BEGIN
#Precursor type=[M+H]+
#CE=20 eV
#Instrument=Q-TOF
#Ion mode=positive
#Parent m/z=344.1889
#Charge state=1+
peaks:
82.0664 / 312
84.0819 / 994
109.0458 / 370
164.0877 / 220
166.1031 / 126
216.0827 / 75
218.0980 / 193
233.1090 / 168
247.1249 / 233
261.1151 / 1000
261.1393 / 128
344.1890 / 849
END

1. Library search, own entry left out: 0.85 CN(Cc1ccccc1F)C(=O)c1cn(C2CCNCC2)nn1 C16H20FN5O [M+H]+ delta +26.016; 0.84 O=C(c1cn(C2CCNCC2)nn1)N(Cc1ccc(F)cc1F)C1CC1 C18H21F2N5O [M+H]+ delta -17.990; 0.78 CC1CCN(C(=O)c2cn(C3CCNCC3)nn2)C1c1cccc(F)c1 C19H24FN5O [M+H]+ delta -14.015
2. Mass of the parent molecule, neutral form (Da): 343.1808
3. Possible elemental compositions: C12H30ClN5O2S (+2.2 ppm), C18H22FN5O (+2.3 ppm), C21H21N5 (+5.6 ppm); 36 CHNOPSFCl formulas within 10 ppm
4. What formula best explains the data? C18H22FN5O
5. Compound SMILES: O=C(c1cn(C2CCNCC2)nn1)N(Cc1ccccc1F)C1CC1
6. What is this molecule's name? N-cyclopropyl-N-[(2-fluorophenyl)methyl]-1-(piperidin-4-yl)-1H-1,2,3-triazole-4-carboxamide
